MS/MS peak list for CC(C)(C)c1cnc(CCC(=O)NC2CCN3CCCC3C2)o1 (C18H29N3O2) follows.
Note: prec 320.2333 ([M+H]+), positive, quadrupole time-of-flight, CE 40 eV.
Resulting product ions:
above 30% of base peak at m/z 124.1128 [C8H14N+].
5-30% at m/z 81.0707 [C6H9+] 96.0812 [C6H10N+] 100.0399 122.0970 [C8H12N+] 180.1029 [C10H14NO2+] 320.2344 [C18H30N3O2+].
below 5% at m/z 79.0548 [C6H7+] 98.0972 [C6H12N+] 134.0968 [C9H12N+] 162.0922 [C10H12NO+].
Ion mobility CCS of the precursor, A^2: 184.4
